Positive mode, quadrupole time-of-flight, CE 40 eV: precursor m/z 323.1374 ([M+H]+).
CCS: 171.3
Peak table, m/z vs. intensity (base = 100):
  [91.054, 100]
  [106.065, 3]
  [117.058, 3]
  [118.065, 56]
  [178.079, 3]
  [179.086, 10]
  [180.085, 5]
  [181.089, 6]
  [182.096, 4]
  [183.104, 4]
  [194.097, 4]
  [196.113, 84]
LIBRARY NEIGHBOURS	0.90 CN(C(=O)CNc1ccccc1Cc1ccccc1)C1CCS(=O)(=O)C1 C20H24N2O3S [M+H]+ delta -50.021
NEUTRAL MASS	322.1293
CANDIDATE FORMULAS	C14H19ClN6O (-2.4 ppm), C17H17F3N2O (+2.6 ppm), C14H18N4O5 (+7.5 ppm), C13H24Cl2N4O (-8.1 ppm), C12H20F2N4O2S (+8.1 ppm); 46 CHNOPSFCl formulas within 10 ppm
FORMULA	C17H17F3N2O
FRAGMENTS	196.113 C14H14N+, 181.089 C13H11N+, 179.086 C14H11+, 118.065 C8H8N+, 91.054 C7H7+
SMILES	O=C(CNc1ccccc1Cc1ccccc1)NCC(F)(F)F
